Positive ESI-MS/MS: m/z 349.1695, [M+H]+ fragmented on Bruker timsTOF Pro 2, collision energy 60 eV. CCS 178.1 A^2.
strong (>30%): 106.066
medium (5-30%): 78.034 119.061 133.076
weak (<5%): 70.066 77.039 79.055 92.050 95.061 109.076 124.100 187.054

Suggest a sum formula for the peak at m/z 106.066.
C7H8N+
What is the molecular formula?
C17H24N4O2S
Ring/double-bond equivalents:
8
Which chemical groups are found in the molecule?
sulfonamide, pyridine, pyrazole
Compound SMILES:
CCn1nc(C)c(S(=O)(=O)N(C2CC2)C(C)c2ccccn2)c1C
Common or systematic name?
N-cyclopropyl-1-ethyl-3,5-dimethyl-N-[1-(pyridin-2-yl)ethyl]-1H-pyrazole-4-sulfonamide
